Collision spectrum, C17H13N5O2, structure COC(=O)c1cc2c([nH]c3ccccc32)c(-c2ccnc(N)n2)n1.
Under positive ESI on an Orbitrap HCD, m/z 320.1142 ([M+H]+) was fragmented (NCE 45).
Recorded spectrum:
intense: 260.0930 [C15H10N5+] 278.1039 [C15H12N5O+]
moderate: 233.0824
faint: 218.0715
